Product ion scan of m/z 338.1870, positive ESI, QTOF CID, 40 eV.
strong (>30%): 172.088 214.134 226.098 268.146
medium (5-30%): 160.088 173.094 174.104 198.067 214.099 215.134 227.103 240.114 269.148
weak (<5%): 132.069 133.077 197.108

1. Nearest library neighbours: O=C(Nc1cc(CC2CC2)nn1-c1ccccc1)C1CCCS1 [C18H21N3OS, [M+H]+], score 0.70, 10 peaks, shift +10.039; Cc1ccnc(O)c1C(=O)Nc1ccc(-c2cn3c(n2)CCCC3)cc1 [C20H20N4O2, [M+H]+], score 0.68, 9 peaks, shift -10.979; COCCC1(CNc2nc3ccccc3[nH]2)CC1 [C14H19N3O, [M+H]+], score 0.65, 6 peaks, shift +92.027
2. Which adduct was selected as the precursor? [M+H]+
3. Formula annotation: C20H23N3O2
4. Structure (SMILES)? O=C(Nc1cc(CC2CC2)nn1-c1ccccc1)C1CC12CCOC2
5. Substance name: N-[3-(cyclopropylmethyl)-1-phenyl-1H-pyrazol-5-yl]-5-oxaspiro[2.4]heptane-1-carboxamide
